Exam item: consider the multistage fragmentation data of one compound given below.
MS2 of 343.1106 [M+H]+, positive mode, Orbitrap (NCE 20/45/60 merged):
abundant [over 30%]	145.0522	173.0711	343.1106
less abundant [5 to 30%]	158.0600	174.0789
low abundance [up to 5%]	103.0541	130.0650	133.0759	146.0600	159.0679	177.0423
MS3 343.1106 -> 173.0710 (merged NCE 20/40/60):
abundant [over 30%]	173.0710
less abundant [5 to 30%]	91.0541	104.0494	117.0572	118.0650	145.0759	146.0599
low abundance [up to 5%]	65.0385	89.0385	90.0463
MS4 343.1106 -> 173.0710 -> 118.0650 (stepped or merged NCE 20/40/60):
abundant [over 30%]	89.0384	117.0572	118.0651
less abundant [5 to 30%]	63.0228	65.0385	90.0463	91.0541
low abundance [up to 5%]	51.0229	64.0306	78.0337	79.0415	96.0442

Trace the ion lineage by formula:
C18H19N2O3S+ -(C8H10O2S)-> C10H9N2O+ -(C2HNO)-> C8H8N+
- Molecular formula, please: C18H18N2O3S
- Propose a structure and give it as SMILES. Cc1ccc(S(=O)(=O)NCc2cncc(-c3ccco3)c2)cc1C
